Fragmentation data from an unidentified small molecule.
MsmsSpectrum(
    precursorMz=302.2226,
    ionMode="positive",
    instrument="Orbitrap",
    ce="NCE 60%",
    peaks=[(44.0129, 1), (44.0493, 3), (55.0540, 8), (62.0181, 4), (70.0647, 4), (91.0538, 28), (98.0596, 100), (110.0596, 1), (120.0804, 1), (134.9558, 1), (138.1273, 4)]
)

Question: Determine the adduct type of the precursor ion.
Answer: [M+H]+
Question: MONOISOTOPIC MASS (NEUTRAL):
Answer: 301.2154
Question: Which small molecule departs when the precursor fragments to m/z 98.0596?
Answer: C13H20N2
Question: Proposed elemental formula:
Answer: C18H27N3O
Question: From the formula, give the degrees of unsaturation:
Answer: 7
Question: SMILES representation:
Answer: NC(=O)C1(N2CCCCC2)CCN(Cc2ccccc2)CC1
